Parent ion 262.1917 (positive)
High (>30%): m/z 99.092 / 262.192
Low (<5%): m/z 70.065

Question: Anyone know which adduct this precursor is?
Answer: [M+H]+
Question: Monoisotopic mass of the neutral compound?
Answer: 261.1841
Question: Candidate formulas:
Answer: C15H23N3O (+1.2 ppm), C12H24FN3O2 (-3.2 ppm)
Question: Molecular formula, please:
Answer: C15H23N3O
Question: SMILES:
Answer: Cc1cc(C)c(NC(=O)CN2CCNCC2)c(C)c1
Question: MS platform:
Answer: Orbitrap ID-X
Question: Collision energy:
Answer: 20% (normalized)
